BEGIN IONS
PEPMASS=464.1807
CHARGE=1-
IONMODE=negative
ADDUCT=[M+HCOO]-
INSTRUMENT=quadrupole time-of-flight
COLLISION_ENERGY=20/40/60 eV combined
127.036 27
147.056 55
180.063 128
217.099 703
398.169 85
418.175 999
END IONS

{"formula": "C22H24F3N3O2", "fragments": "418.175 C22H23F3N3O2-; 217.099 C12H13N2O2-; 180.063 C10H8F2N-", "name": "N-{[3-(2-methylpropanamido)phenyl]methyl}-8-(trifluoromethyl)-1,2,3,4-tetrahydroisoquinoline-2-carboxamide", "smiles": "CC(C)C(=O)Nc1cccc(CNC(=O)N2CCc3cccc(C(F)(F)F)c3C2)c1"}
